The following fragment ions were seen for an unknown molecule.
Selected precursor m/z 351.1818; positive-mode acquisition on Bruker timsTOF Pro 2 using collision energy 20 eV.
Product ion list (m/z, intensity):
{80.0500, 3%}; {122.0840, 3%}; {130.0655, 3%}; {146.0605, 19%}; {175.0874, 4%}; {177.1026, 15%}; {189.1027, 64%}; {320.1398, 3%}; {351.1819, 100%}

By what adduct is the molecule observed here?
[M+H]+
Neutral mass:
350.1743
Precursor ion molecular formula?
C20H23N4O2+
Assign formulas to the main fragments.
189.1027 C11H13N2O+; 177.1026 C10H13N2O+; 146.0605 C9H8NO+
Can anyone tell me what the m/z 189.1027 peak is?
C11H13N2O+
Product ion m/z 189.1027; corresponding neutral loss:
C9H10N2O
Formula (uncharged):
C20H22N4O2
double_bond_equivalents:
12
Which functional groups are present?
lactam, methoxy, secondary amine, nitrile, benzene ring, pyridine
Give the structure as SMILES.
C(NCC1CC(=O)N(C)C1c1ccncc1)c1ccc(C#N)c(OC)c1
